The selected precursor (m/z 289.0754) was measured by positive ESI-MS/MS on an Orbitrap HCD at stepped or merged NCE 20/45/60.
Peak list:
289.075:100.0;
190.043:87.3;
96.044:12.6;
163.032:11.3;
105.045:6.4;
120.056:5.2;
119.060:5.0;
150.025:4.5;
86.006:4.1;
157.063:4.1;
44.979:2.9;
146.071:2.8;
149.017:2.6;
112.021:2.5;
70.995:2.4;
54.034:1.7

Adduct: [M+H]+
Fragments: 190.043 C9H8N3S+; 150.025 C7H6N2S+; 96.044 C5H6NO+; 86.006 C3H4NS+
Formula: C13H12N4O2S
Rdbe: 10
Smiles: O=C1CCC(=O)N1Cc1csc(Nc2ccccn2)n1
